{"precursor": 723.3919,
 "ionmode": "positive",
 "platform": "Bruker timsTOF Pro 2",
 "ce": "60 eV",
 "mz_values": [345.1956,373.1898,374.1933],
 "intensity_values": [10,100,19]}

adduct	[2M+Na]+
formula	C19H27FN2O3
